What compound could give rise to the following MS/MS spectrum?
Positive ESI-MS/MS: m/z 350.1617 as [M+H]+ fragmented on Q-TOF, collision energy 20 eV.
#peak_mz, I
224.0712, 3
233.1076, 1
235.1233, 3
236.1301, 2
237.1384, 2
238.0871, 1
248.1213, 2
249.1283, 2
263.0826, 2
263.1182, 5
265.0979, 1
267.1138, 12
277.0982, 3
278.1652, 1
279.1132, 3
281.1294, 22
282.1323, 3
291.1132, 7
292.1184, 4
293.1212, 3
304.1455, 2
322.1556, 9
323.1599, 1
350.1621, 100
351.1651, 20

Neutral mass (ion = [M+H]+): 350.1617 - 1.0073 = 349.1544 Da.
Note: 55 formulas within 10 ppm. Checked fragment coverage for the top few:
C14H22F3N5S -1.1 ppm, 73%
C10H21FN9O2P +1.3 ppm, 76%
C19H19N5O2 +1.6 ppm, 76%
C11H23N7O4S +3.4 ppm, 75%
C14H19F4N5O +5.3 ppm, 75%
Equal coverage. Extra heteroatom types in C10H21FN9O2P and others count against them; C19H19N5O2 stands (+1.6 ppm, RDBE 13).
Peak-by-peak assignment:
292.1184 C16H14N5O+, loss of C3H6O
267.1138 C16H15N2O2+, loss of C3H5N3
235.1233 C16H15N2+, loss of C3H5N3O2
Rough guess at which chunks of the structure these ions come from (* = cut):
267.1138 *C=C1CN(CC)Cc2c1nc1ccccc1c2C(=O)O
Everything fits CCN1CC(=Cc2cnnn2C)c2nc3ccccc3c(C(=O)O)c2C1, a C19H19N5O2 molecule.
